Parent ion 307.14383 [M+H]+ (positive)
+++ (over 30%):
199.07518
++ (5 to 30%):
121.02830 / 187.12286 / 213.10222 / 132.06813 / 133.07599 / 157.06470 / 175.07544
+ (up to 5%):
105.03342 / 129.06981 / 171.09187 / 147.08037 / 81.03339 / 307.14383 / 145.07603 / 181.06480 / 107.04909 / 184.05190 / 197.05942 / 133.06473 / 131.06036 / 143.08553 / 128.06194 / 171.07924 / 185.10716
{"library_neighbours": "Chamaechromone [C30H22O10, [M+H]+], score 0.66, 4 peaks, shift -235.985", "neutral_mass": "306.1368", "formula": "C19H18N2O2", "diagnostic_ions": "105.03342 = benzoyl", "rdbe": "12", "smiles": "Nc1ccccc1NC1=C2C(=O)c3ccccc3OC2CCC1", "instrument": "Orbitrap ID-X", "collision_energy": "NCE 45%"}
